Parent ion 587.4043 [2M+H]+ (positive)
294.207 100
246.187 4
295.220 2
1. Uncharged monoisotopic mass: 293.1991
2. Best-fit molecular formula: C17H27NO3
3. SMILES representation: O=C(NCC1C2CC3CC(C2)CC1C3)C1(O)CCOCC1
4. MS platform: Bruker timsTOF Pro 2
5. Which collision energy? 40 eV
6. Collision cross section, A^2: 250.4
